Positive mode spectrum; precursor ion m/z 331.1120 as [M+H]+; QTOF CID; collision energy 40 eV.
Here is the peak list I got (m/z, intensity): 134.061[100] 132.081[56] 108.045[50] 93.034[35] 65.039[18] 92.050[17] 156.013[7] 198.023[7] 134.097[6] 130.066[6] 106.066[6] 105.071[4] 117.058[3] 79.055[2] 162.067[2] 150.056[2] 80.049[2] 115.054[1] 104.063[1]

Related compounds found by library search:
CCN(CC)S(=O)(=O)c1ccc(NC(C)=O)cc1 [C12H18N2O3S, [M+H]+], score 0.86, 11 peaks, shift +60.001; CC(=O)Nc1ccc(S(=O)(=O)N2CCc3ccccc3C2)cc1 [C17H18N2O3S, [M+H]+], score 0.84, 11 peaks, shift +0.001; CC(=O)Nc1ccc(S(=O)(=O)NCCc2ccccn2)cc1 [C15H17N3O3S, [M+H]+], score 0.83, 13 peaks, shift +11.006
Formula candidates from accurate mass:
C17H18N2O3S (+2.8 ppm), C14H17ClF2N4O (-3.5 ppm), C10H21ClFN4O3P (+7.1 ppm); 74 CHNOPSFCl formulas within 10 ppm
Identify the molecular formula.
C17H18N2O3S
List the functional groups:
amide; aniline nitrogen; sulfonamide; benzene ring
Q: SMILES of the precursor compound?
CC(=O)Nc1ccc(S(=O)(=O)N2CCCc3ccccc32)cc1
